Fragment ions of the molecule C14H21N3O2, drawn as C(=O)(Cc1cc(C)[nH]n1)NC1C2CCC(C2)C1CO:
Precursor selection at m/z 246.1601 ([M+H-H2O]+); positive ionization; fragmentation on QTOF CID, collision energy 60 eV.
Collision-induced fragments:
strong (>30%): 95.0610 [C5H7N2+] 79.0546 [C6H7+] 77.0391 [C6H5+]
medium (5-30%): 122.0721 [C6H8N3+] 91.0544 [C7H7+] 83.0490 [C5H7O+] 81.0715 [C6H9+]
weak (<5%): 135.0911 124.1129 [C8H14N+] 105.0702 [C8H9+]
Collision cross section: 154.3
